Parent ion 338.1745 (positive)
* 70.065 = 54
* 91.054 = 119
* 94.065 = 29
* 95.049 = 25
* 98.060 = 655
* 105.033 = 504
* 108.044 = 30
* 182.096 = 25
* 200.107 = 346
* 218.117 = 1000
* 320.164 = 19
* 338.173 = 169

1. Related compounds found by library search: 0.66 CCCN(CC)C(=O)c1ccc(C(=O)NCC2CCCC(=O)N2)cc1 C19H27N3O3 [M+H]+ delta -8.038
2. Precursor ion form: [M+H]+
3. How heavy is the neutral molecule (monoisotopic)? 337.1678
4. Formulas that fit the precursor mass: C11H21F2N7O3 (-0.5 ppm), C21H23NO3 (-1.7 ppm), C14H29ClN3O2P (-4.1 ppm), C15H29Cl2N3O (-4.6 ppm); 21 CHNOPSFCl formulas within 5 ppm
5. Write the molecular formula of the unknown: C21H23NO3
6. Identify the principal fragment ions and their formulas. 218.117 C13H16NO2+; 200.107 C13H14NO+; 105.033 C7H5O+; 98.060 C5H8NO+; 91.054 C7H7+; 70.065 C4H8N+
7. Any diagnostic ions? 105.033 = benzoyl; 70.065 = pyrrolinium (proline/pyrrolidine immonium)
8. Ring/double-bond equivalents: 11
9. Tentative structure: CN1C(CC(=O)c2ccccc2)CC(O)C1CC(=O)c1ccccc1
10. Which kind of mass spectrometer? Orbitrap ID-X
11. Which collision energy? merged NCE 15/20/60
